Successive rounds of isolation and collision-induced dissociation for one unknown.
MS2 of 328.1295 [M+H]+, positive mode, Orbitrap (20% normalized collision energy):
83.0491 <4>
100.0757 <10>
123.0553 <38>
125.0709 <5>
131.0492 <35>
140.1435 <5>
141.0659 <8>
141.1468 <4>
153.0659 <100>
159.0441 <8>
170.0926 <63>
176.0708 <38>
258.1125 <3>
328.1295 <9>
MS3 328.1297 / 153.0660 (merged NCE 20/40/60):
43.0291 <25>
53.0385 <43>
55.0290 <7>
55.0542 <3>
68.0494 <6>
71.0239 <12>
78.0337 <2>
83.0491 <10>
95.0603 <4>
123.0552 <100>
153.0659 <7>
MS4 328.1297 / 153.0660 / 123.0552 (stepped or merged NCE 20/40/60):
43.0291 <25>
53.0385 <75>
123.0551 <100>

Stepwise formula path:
C17H18N3O4+, minus C10H9NO2 gives C7H9N2O2+, minus CH2O gives C6H7N2O+
Formula	C17H17N3O4
Smiles	o1cc(CC(=O)NC2(c3ncon3)CCOCC2)c2ccccc12
